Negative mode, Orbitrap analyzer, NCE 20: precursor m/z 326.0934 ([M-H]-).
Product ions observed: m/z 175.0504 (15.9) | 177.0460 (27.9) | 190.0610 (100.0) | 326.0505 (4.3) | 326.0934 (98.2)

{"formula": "C17H14FN3O3", "smiles": "c1cc(OC)cc(-c2nnc(NC(=O)Cc3ccc(F)cc3)o2)c1"}
